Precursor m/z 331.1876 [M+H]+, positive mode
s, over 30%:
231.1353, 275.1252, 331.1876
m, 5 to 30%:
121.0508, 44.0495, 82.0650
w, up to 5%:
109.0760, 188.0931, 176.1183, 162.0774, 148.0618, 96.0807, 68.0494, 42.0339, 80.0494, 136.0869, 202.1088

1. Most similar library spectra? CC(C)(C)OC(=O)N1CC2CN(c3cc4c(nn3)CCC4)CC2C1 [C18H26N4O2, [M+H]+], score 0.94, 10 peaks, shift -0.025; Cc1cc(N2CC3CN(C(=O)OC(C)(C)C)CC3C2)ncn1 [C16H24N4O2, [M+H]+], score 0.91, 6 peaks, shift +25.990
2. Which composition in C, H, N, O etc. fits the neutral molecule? C16H22N6O2
3. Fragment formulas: 275.1252 C12H15N6O2+; 231.1353 C11H15N6+; 121.0508 C5H5N4+; 82.0650 C5H8N+; 44.0495 C2H6N+
4. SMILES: CC(C)(C)OC(=O)N1CC2CN(c3ccc4nncn4n3)CC2C1
5. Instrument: Orbitrap ID-X
6. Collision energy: merged NCE 20/30/60
